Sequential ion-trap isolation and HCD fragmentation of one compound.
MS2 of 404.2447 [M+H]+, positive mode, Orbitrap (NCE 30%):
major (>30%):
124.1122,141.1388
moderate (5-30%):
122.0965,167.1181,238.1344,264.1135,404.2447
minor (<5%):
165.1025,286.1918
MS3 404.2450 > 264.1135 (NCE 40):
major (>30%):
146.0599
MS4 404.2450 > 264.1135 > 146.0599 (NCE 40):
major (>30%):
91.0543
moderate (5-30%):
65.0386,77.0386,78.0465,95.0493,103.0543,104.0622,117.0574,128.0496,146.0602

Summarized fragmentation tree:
C24H30N5O+ -(C8H16N2)-> C16H14N3O+ -(C7H6N2)-> C9H8NO+
Q: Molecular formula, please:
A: C24H29N5O
Q: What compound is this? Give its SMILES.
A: O=C(NCc1cccc(Cn2cnc3ccccc32)c1)NC1CCN2CCCC2C1
